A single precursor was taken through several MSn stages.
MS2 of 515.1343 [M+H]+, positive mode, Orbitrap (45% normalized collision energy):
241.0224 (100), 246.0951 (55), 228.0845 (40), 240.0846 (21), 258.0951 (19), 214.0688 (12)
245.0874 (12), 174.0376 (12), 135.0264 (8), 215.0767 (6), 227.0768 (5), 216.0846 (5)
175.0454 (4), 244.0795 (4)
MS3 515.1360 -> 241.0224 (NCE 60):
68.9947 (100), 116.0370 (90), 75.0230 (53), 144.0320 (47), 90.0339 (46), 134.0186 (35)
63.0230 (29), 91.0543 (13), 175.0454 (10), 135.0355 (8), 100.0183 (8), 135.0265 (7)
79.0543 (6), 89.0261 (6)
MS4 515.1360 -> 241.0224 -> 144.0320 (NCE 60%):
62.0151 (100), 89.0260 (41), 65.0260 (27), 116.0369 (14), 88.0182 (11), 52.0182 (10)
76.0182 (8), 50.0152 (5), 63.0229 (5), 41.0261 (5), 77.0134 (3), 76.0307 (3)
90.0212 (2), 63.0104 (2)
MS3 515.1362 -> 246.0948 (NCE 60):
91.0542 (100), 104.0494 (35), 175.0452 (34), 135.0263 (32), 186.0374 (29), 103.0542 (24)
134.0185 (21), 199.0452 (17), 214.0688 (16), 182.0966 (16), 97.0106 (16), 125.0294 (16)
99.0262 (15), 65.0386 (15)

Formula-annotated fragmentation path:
C25H22F3N4O3S+ -(C15H18N2OS)-> C10H4F3N2O2+ -(C2F3O)-> C8H4N2O+
C25H22F3N4O3S+ -(C11H6F3N3O2)-> C14H16NOS+
Question: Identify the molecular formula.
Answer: C25H21F3N4O3S
Question: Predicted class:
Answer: Oxadiazoles
Question: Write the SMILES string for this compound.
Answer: O=C(NCC1(c2nc(-c3ccccc3)cs2)CCOCC1)c1cccc(-c2noc(C(F)(F)F)n2)c1
